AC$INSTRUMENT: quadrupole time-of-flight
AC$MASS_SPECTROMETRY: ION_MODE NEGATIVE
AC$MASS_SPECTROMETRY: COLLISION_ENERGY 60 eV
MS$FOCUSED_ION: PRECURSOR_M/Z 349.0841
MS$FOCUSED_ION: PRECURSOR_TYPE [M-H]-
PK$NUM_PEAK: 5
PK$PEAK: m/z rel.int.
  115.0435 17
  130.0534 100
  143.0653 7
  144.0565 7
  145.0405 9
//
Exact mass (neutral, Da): 350.0901
Anyone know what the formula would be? C17H16F2N2O2S
Precursor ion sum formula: C17H15F2N2O2S-
What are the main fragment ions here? 130.0534 C8H6N2-
Groups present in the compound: aniline nitrogen, sulfonamide, benzene ring, indole, aryl fluoride
Suggested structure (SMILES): CCN(c1ccc2[nH]ccc2c1)S(=O)(=O)Cc1c(F)cccc1F
